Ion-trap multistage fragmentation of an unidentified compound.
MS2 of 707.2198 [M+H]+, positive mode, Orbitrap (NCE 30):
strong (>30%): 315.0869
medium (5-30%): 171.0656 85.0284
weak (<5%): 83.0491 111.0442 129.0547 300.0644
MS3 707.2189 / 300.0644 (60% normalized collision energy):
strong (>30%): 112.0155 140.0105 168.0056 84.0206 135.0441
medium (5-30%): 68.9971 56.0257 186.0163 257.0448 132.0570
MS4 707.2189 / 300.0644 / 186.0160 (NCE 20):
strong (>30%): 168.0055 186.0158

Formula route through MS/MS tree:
C33H39O17+, minus C17H27O11 gives C16H12O6+, minus C9H6 gives C7H6O6+
{"formula": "C33H38O17", "class": "Flavonoids / Flavonoid glycosides", "smiles": "COc1ccc(-c2cc(=O)c3c(O)c(OC)c(OC4OC(COC5OC(C)C(O)C(OC(C)=O)C5OC(C)=O)C(O)C(O)C4O)cc3o2)cc1", "name": "Isolinariinn C"}
